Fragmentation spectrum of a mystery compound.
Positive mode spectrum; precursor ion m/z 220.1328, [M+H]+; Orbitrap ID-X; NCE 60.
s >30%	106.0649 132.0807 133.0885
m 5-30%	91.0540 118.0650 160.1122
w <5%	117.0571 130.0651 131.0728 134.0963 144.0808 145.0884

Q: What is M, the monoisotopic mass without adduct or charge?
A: 219.1259
Q: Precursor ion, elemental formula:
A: C13H18NO2+
Q: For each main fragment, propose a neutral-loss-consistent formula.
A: 133.0885 C9H11N+, 132.0807 C9H10N+, 106.0649 C7H8N+
Q: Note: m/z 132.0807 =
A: C9H10N+
Q: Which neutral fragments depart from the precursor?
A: C4H8O2 (C4H8O2) to 132.0807
Q: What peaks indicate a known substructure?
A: 91.0540 = benzyl/tropylium
Q: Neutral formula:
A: C13H17NO2
Q: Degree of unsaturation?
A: 6
Q: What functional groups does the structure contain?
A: carboxylic acid; aniline nitrogen; benzene ring
Q: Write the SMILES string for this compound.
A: CC(CC(=O)O)N1CCCc2ccccc21
Q: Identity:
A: 3-(1,2,3,4-tetrahydroquinolin-1-yl)butanoic acid
